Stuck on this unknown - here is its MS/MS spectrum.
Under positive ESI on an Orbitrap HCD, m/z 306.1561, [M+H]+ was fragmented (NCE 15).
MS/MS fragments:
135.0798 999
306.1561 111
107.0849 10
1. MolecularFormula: C14H19N5O3
2. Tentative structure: CCOc1ccccc1CNCCNC(=O)c1nonc1N
3. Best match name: 4-amino-N-{2-[(2-ethoxybenzyl)amino]ethyl}-1,2,5-oxadiazole-3-carboxamide
